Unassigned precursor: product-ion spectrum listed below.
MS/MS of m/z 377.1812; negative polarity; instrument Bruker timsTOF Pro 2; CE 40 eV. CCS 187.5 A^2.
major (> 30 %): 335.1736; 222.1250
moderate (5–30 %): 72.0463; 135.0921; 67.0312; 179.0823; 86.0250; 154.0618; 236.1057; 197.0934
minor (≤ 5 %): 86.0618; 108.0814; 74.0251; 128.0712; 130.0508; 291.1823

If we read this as [M-H]-, the neutral should be 377.1812 + 1.0073 = 378.1885 Da.
69 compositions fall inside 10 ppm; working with C18H26N4O5 (-4.9 ppm; RDBE 8).
Major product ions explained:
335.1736 C16H23N4O4-, loss of ketene (C2H2O)
222.1250 C11H16N3O2-, loss of C7H9NO3
135.0921 C8H11N2-, loss of C10H14N2O5
72.0463 C3H6NO-, loss of C15H19N3O4
67.0312 C3H3N2-, loss of C15H22N2O5
Fragmentation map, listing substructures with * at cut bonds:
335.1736 *N(CC(=O)O)CC1CN(C(=O)c2ccnn2C2CCCC2)CCO1
222.1250 *OCCN(*)C(=O)c1ccnn1C1CCCC1
135.0921 *c1ccnn1C1CCCC1
67.0312 *c1ccnn1*
Best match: 2-(N-{[4-(1-cyclopentyl-1H-pyrazole-5-carbonyl)morpholin-2-yl]methyl}acetamido)acetic acid (C18H26N4O5), SMILES CC(=O)N(CC(=O)O)CC1CN(C(=O)c2ccnn2C2CCCC2)CCO1
The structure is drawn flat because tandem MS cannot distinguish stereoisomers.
